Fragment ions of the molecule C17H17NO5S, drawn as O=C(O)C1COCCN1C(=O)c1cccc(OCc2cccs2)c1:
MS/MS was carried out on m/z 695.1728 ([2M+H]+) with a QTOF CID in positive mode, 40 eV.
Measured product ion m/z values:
**intense** 217.032 [C12H9O2S+]
**moderate** 97.011 [C5H5S+] 121.029 [C7H5O2+]
